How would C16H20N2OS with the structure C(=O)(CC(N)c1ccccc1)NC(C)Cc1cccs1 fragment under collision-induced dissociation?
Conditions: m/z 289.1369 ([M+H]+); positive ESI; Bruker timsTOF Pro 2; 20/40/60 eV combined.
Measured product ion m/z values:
above 30% of base peak: 97.011	125.042
5-30%: 79.054	91.054	106.065	168.048
below 5%: 81.070	103.055	105.070	131.050	140.054
